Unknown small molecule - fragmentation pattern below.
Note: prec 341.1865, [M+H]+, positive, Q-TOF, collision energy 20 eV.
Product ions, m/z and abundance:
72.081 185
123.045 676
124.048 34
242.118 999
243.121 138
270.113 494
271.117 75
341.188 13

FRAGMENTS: 270.113 C16H16NO3+, 242.118 C15H16NO2+, 123.045 C7H7O2+, 72.081 C4H10N+
NEUTRAL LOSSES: C4H9N (pyrrolidine) to 270.113
FORMULA: C20H24N2O3
SMILES: Cc1cc(C(=O)NC(Cc2ccccc2)C(=O)N2CCCC2)c(C)o1
